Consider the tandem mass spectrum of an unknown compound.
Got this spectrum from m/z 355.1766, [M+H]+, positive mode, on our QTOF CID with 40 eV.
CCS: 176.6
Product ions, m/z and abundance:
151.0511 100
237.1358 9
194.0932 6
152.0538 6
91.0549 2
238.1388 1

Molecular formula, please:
C19H22N4O3
Detected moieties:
amide, benzene ring, piperazine, pyrazole
Which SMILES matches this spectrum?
O=C(Cc1ccccc1)N1CCN(C(=O)c2cc3n(n2)CCCO3)CC1
